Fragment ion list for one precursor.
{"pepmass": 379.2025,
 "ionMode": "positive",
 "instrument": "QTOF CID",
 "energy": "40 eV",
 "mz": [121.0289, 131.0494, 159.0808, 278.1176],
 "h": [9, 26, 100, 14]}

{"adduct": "[M+H]+", "formula": "C23H26N2O3", "name": "4-cyclobutyl-N-{4-[(oxan-4-yl)carbamoyl]phenyl}benzamide", "smiles": "O=C(Nc1ccc(C(=O)NC2CCOCC2)cc1)c1ccc(C2CCC2)cc1"}
